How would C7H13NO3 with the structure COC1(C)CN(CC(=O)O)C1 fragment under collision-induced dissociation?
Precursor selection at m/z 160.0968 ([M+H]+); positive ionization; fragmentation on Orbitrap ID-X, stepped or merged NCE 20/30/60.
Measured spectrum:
42.0337  502;
44.0493  147;
45.0333  148;
60.0441  171;
70.0648  665;
82.0648  157;
86.0032  101;
88.0390  171;
100.0754  577;
114.0912  456;
125.0104  98;
128.0705  953;
160.0968  1000
